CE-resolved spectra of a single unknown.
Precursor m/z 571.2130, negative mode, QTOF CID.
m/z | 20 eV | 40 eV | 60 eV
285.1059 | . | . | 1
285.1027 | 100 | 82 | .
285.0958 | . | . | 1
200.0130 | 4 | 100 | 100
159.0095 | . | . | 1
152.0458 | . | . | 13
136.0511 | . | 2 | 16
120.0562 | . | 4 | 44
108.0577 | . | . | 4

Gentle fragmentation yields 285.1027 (C11H17N4O3S-) as the main ion, while stronger fragmentation makes 200.0130 (C6H6N3O3S-) the main ion.
ADDUCT: [2M-H]-
FORMULA: C11H18N4O3S
SMILES: CCc1nnc(S(=O)(=O)CC(=O)N2CCCCC2)[nH]1
